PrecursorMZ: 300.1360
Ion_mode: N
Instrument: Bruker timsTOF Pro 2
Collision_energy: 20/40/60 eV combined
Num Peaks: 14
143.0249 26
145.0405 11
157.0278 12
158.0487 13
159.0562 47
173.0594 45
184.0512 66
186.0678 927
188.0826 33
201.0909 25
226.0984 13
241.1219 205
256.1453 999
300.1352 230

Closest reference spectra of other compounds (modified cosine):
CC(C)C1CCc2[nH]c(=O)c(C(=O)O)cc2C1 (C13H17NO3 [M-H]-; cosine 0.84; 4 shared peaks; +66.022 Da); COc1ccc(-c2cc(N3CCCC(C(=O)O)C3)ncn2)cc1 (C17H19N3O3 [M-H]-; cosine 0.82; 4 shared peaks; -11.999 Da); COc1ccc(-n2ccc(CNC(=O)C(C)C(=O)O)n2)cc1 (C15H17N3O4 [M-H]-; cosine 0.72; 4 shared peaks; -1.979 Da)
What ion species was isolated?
[M-H]-
Possible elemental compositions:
C16H19N3O3 (+2.1 ppm), C14H24NO4P (-3.4 ppm), C8H23N5O5S (+4.3 ppm), C10H21F2N3O5 (-5.5 ppm), C11H17F2N7O (-9.9 ppm); 31 CHNOPSFCl formulas within 10 ppm
Write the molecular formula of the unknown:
C16H19N3O3
Top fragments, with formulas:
256.1453 C15H18N3O-, 188.0826 C10H10N3O-, 186.0678 C10H8N3O-, 184.0512 C10H6N3O-, 159.0562 C9H7N2O-
What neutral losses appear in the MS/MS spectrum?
CO2 (carbon dioxide) to 256.1453
Inferred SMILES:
COc1ccc2nc(N3CC(C)C(C(=O)O)C3)c(C)nc2c1
